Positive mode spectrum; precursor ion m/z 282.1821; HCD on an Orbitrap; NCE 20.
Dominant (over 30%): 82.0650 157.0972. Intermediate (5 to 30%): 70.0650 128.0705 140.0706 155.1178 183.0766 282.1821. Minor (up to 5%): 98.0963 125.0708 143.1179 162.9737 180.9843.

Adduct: [M+H]+
Candidate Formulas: C14H23N3O3 (+3.1 ppm), C13H28ClNO3 (-3.4 ppm), C12H25F2N3S (+3.9 ppm); 5 CHNOPSFCl formulas within 5 ppm
Formula: C14H23N3O3
Rdbe: 5
Smiles: O=C1COC2(CCN(C(=O)NC3CCCCC3)CC2)N1
